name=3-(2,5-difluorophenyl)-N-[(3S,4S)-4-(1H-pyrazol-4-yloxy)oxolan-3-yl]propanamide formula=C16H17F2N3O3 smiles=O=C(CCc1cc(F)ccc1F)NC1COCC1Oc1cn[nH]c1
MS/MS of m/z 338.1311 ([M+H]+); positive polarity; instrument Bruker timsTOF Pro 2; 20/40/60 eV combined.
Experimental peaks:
msms = [(338.1314, 69, "C16H18F2N3O3+"), (320.1198, 10, "C16H16F2N3O2+"), (238.1048, 8, "C13H14F2NO+"), (170.0930, 100), (153.0664, 11, "C7H9N2O2+"), (141.0521, 80, "C8H7F2+"), (135.0559, 18), (127.0359, 16, "C7H5F2+"), (121.0453, 33, "C8H6F+"), (107.0606, 9, "C6H7N2+"), (101.0390, 33, "C8H5+"), (85.0400, 15, "C3H5N2O+")]
Collision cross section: 170.7
